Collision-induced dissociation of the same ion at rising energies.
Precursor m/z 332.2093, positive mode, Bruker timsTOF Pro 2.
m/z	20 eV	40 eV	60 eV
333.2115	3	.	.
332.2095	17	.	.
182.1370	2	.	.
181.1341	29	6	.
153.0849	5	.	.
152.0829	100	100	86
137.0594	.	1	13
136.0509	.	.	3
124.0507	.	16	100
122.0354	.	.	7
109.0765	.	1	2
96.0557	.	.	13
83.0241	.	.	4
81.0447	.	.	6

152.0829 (C7H10N3O+) is most intense at low collision energy but is overtaken by 124.0507 (C5H6N3O+) at high collision energy.
How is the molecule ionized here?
[M+H]+
Main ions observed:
181.1341 C10H17N2O+; 152.0829 C7H10N3O+; 124.0507 C5H6N3O+; 96.0557 C4H6N3+
Deduce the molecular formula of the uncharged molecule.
C17H25N5O2
Any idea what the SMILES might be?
CCc1cc(NC(=O)C2CCCOC2c2cnn(CC)c2)n(C)n1
